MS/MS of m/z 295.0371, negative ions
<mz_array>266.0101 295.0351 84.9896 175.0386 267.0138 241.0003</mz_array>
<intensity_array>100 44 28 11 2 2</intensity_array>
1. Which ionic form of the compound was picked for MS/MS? [M-H]-
2. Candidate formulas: C10H11F3N2O3S (+0.4 ppm), C8H14ClN4O4P (+0.9 ppm), C11H14ClFO6 (-6.5 ppm), C8H11ClF2N6S (+7.2 ppm), C10H8F4N2O4 (+8.0 ppm); 66 CHNOPSFCl formulas within 10 ppm
3. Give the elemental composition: C10H11F3N2O3S
4. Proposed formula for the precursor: C10H10F3N2O3S-
5. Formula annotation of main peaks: 266.0101 C9H7F3NO3S-, 84.9896 CF3O-
6. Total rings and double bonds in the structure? 5
7. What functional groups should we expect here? secondary amine; sulfonamide; benzene ring; trifluoromethyl
8. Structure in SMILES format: C(F)(F)(F)Oc1ccccc1S(=O)(=O)NC1CNC1
9. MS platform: Bruker timsTOF Pro 2
10. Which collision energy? 20 eV
11. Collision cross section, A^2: 164.9
